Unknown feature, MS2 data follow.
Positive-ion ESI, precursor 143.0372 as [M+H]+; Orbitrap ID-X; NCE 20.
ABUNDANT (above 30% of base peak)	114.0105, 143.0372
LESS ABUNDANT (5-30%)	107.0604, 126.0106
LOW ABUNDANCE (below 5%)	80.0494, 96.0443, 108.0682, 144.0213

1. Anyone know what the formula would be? C6H7ClN2
2. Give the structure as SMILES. NCc1ccnc(Cl)c1
